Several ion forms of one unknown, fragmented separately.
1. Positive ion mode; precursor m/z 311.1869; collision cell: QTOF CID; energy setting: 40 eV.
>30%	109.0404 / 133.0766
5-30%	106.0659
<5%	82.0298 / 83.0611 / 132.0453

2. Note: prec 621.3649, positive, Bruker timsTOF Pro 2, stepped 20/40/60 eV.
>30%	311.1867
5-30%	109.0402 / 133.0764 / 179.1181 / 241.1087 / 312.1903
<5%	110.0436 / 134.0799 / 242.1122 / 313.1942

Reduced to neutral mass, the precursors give 310.1796 from 311.1869 as [M+H]+; 310.1788 from 621.3649 as [2M+H]+.
Formula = C18H22N4O
Fragments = from the [M+H]+ precursor, 133.0766 C8H9N2+; 109.0404 C5H5N2O+; 106.0659 C7H8N+
Smiles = CCC(CC)n1ncc(C(=O)Nc2ccccc2CC#N)c1C
